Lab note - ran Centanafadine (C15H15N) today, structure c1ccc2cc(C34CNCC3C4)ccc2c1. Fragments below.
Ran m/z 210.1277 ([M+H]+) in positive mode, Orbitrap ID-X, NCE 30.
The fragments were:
m/z 82.0652/6 C5H8N+|141.0700/19 C11H9+|165.0702/3 C13H9+|167.0859/3 C13H11+|168.0811/7 C12H10N+|169.0888/100 C12H11N+|178.0781/18 C14H10+|181.1016/2 C14H13+|193.1015/22 C15H13+|210.1282/27 C15H16N+.
